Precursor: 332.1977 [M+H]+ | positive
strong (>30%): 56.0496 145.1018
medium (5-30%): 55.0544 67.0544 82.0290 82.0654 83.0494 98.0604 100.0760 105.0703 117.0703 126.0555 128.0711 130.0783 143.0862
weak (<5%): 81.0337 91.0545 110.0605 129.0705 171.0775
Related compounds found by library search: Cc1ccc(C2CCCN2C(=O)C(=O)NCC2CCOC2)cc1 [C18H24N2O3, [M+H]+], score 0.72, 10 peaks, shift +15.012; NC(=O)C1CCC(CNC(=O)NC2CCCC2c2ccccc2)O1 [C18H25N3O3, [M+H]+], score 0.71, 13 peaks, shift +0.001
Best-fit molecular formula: C18H25N3O3
Groups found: amide; urea; benzene ring
Putative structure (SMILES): Cc1ccc2c(c1)C(NC(=O)NCC1CCC(C(N)=O)O1)C(C)C2
Instrument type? Orbitrap ID-X
Which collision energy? NCE 60%
